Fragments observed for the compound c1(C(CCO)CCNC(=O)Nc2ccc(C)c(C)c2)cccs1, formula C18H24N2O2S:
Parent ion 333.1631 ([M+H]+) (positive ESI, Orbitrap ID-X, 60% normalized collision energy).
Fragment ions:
67.054	0.48 C5H7+
97.010	0.90 C5H5S+
107.073	0.31 C7H9N+
111.026	0.31 C6H7S+
117.070	0.37
122.096	1.00 C8H12N+
123.026	0.49 C7H7S+
151.058	0.53 C9H11S+
